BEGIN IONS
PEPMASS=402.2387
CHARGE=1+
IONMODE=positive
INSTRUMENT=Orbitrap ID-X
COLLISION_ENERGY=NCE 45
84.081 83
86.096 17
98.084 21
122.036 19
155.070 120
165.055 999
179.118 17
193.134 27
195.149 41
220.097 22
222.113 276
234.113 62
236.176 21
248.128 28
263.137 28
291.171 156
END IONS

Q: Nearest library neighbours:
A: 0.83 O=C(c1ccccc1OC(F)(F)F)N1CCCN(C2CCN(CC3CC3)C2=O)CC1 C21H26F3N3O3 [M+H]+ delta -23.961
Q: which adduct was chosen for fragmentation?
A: [M+H]+
Q: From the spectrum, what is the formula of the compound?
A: C22H31N3O4
Q: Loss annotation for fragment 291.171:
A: C6H9NO
Q: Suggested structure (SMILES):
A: COc1cc(OC)cc(C(=O)N2CCCN(C3CCN(CC4CC4)C3=O)CC2)c1
Q: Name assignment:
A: 1-(CYCLOPROPYLMETHYL)-3-[4-(3,5-DIMETHOXYBENZOYL)-1,4-DIAZEPAN-1-YL]PYRROLIDIN-2-ONE
